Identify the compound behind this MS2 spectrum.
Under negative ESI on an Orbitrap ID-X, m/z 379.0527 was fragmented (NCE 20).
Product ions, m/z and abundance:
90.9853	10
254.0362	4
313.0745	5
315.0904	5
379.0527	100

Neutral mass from [M-H]-: 379.0527 + 1.0073 = 380.0600 Da.
Accurate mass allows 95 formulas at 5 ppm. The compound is C17H17ClN2O4S (+0.6 ppm, 10 rings plus double bonds).
Going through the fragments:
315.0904 C17H16ClN2O2-, loss of sulfur dioxide (O2S)
313.0745 C17H14ClN2O2-, loss of H2O2S
90.9853 C2H3O2S-, loss of C15H13ClN2O2
Bond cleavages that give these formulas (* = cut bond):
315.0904 *CCC(C*)C(=O)Nc1ccc(=O)n(Cc2ccccc2Cl)c1
313.0745 *CCC(C*)C(=O)Nc1ccc(=O)n(Cc2ccccc2Cl)c1
The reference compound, O=C(Nc1ccc(=O)n(Cc2ccccc2Cl)c1)C1CCS(=O)(=O)C1, has the formula C17H17ClN2O4S.
